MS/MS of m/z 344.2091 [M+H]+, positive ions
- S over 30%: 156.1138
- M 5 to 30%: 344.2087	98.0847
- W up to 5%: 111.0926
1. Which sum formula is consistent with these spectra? C18H25N5O2
2. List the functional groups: amide, tertiary amine, benzene ring, piperazine
3. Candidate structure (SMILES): CC(C)c1ccc(-c2noc(CN3CCN(CC(N)=O)CC3)n2)cc1
4. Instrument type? Bruker timsTOF Pro 2
5. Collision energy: 20 eV
6. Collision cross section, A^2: 195.3
